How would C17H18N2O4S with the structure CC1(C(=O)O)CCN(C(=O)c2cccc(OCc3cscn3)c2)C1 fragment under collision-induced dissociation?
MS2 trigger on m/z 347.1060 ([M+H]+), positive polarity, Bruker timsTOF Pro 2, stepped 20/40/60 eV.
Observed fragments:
pic 70.995 intensité 12
pic 91.054 intensité 4
pic 93.034 intensité 7
pic 98.006 intensité 51
pic 112.076 intensité 4
pic 121.029 intensité 28
pic 162.038 intensité 8
pic 163.021 intensité 4
pic 190.032 intensité 10
pic 218.028 intensité 100
pic 220.025 intensité 6
pic 347.107 intensité 41
Collision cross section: 177.6
